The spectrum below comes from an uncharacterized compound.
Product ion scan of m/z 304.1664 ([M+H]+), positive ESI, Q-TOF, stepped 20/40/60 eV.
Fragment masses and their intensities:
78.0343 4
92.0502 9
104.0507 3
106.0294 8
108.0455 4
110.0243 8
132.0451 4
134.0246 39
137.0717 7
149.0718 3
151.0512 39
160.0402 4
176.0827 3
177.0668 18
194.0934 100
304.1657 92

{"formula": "C16H21N3O3", "smiles": "CC1(CCC(=O)N2CC3CC2C3c2ocnc2C(N)=O)CC1"}
